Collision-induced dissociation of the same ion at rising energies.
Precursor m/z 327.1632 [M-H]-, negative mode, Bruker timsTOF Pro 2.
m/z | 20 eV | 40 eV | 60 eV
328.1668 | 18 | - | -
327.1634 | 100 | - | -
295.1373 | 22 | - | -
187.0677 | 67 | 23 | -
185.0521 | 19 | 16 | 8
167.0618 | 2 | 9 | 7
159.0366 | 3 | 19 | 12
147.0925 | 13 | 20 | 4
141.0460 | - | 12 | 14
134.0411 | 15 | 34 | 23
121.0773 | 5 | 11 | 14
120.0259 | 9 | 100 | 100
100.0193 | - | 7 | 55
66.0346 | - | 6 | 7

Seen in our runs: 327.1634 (C18H20FN4O-) tops the low-energy scan, 120.0259 (C7H3FN-) tops the high-energy scan.
Assigned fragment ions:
295.1373 C17H16FN4-; 187.0677 C11H8FN2-; 185.0521 C11H6FN2-; 159.0366 C9H4FN2-; 147.0925 C9H11N2-; 141.0460 C9H5N2-; 134.0411 C8H5FN-; 121.0773 C7H9N2-
Formula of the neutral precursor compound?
C18H21FN4O
Any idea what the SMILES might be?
COC1CC(c2nc(C)c(C)[nH]2)N(Cc2ccc(C#N)c(F)c2)C1
